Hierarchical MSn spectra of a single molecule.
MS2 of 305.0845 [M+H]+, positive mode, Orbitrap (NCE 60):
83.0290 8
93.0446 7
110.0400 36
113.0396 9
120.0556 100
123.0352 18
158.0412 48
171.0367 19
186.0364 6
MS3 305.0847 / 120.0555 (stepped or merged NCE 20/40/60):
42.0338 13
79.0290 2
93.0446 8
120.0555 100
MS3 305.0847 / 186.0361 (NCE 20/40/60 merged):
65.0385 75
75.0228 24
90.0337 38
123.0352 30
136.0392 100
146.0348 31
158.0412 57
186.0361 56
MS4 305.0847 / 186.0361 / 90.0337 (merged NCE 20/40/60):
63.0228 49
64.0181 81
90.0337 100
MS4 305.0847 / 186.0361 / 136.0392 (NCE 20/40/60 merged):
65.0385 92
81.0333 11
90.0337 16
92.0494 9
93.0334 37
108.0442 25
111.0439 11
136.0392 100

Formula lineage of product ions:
C14H11F2N4O2+, minus C8H5F2NO2 gives C6H6N3+
C14H11F2N4O2+, minus C6H5N3 gives C8H6F2NO2+, minus C2H2F2O2 gives C6H4N+
C14H11F2N4O2+, minus C6H5N3 gives C8H6F2NO2+, minus CF2 gives C7H6NO2+
- Molecular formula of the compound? C14H10F2N4O2
- Connectivity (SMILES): O=C(Nc1cccc(OC(F)F)c1)c1ccc2nccn2n1
